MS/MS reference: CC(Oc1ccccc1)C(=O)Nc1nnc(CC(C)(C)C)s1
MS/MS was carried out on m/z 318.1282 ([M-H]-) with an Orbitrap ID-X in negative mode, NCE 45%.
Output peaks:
Strong (>30%)	93.0340 [C6H5O-], 189.0660
Medium (5-30%)	95.0245, 117.0452, 171.0589, 224.0853 [C10H14N3OS-], 246.1061 [C13H16N3S-], 318.1269 [C16H20N3O2S-]
